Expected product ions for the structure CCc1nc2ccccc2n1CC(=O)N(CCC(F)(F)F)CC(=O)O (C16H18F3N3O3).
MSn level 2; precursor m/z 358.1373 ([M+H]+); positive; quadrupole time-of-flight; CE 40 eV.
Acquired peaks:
m/e = 126.053,145.077,146.084,147.092,154.048,159.092,168.064,187.087,205.098,216.114,300.132,358.138
Rel. Int. = 398,47,48,591,55,525,82,242,425,59,55,999
CCS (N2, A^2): 176.5
